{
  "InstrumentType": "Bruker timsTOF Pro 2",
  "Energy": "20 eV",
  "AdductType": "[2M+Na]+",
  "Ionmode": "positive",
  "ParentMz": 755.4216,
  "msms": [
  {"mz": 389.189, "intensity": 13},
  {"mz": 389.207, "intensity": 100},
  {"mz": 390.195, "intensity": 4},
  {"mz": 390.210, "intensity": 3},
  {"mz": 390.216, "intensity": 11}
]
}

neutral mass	366.2168
formula	C20H26N6O
precursor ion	C40H52N12NaO2+
